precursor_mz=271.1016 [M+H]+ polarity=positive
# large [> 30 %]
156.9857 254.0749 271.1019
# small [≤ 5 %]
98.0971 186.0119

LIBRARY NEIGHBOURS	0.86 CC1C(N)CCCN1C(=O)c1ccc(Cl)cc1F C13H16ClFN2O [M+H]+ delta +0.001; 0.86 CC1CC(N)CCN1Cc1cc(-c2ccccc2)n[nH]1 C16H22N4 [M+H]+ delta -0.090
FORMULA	C13H16ClFN2O
PRECURSOR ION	C13H17ClFN2O+
RDBE	6
SMILES	NCC1CCN(C(=O)c2ccc(Cl)cc2F)CC1
INSTRUMENT	Bruker timsTOF Pro 2
COLLISION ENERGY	20 eV
CCS	159.8
